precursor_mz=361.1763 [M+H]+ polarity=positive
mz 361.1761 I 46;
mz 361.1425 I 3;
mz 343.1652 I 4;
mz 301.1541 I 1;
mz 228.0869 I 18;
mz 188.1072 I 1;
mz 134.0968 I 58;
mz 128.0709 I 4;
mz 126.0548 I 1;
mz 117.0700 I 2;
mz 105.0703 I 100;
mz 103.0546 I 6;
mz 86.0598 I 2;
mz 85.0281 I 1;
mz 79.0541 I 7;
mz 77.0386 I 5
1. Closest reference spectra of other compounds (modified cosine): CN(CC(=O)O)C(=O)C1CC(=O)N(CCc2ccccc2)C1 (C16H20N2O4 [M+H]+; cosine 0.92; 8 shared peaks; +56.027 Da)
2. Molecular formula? C19H24N2O5
3. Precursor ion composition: C19H25N2O5+
4. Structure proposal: N1(CCc2ccccc2)CC(C(=O)N2CCOC(CC(=O)O)C2)CC1=O
5. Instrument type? Bruker timsTOF Pro 2
6. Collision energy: stepped 20/40/60 eV
7. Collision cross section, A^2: 182.6
